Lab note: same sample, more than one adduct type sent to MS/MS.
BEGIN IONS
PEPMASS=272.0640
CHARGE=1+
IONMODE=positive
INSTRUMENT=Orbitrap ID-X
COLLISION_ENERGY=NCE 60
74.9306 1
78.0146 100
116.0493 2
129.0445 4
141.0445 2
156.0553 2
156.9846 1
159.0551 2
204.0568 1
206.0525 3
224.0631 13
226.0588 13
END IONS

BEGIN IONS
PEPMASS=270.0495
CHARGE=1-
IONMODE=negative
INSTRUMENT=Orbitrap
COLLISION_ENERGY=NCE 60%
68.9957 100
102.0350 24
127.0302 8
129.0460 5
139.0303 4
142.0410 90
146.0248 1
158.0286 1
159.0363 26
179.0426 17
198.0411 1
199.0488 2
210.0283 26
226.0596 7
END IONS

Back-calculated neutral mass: 271.0567 from 272.0640 as [M+H]+, 271.0568 from 270.0495 as [M-H]-.
- Which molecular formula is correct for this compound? C11H8F3N3O2
- Key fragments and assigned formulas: from the [M+H]+ precursor, 226.0588 C10H7F3N3+; 224.0631 C10H8F2N3O+; 129.0445 C8H5N2+
- Canonical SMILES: O=C(O)CNc1nc(C(F)(F)F)nc2ccccc12
